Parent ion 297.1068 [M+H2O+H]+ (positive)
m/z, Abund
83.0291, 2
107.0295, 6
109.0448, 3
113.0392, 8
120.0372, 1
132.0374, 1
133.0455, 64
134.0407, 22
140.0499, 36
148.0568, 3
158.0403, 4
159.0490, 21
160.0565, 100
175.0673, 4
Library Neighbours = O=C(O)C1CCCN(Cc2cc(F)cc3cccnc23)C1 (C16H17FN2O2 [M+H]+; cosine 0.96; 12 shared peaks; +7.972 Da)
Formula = C11H13F3N2O3
Rdbe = 5
Smiles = C(n1cccc(NC(=O)CCOC)c1=O)C(F)(F)F
Instrument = Bruker timsTOF Pro 2
Collision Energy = 60 eV
Ccs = 161.2
